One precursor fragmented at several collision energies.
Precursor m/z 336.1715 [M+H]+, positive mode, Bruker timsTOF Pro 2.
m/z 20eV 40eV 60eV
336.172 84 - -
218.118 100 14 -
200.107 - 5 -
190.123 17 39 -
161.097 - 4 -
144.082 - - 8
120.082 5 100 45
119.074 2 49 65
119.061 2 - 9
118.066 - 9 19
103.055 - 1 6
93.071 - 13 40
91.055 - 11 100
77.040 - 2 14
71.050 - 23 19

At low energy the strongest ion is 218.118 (C13H16NO2+), but at high energy 91.055 (C7H7+) outgrows it.
Formula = C20H21N3O2
Smiles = O=C(NCc1ccc(Cn2cnc3ccccc32)cc1)C1CCCO1
